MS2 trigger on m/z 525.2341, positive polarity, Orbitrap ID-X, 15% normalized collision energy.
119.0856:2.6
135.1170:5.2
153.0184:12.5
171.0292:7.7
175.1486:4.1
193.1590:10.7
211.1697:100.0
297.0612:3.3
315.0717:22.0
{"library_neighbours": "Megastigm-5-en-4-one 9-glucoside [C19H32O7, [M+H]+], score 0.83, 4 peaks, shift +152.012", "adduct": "[M+H]+", "candidate_formulas": "C24H42Cl2F4OS (-0.3 ppm), C26H36O11 (+2.0 ppm), C27H35ClF6O (-2.4 ppm); 184 CHNOPSFCl formulas within 5 ppm", "formula": "C26H36O11", "class": "Fatty acyl glycosides", "smiles": "c1(C(=O)OCC2OC(OC(C)CCC3C(C)=CC(=O)CC3(C)C)C(O)C(O)C2O)cc(O)c(O)c(O)c1"}
